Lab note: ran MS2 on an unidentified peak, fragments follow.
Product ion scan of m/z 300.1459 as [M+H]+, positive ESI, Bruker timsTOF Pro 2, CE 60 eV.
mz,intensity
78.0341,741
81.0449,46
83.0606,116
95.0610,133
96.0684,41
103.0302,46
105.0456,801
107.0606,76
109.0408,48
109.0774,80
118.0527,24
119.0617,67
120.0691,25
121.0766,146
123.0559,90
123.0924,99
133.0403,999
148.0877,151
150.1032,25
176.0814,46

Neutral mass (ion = [M+H]+): 300.1459 - 1.0073 = 299.1386 Da.
Taking C15H17N5O2 from the 25 candidates at 10 ppm (+1.3 ppm error, RDBE 10).
Main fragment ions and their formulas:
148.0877 C8H10N3+, loss of C7H8N2O2
133.0403 C7H5N2O+, loss of C8H13N3O
121.0766 C7H9N2+, loss of C8H9N3O2
105.0456 C6H5N2+, loss of C9H13N3O2
95.0610 C5H7N2+, loss of C10H11N3O2
83.0606 C4H7N2+, loss of C11H11N3O2
78.0341 C5H4N+, loss of C10H14N4O2
These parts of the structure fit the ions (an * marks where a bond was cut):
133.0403 *C(=O)c1cc(C#N)cn1C
105.0456 *c1cc(C#N)cn1C
95.0610 *C(*)c1nccn1C
83.0606 *c1nccn1C
Solution: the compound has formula C15H17N5O2 and SMILES Cn1cc(C#N)cc1C(=O)NC1CCOC1c1nccn1C.
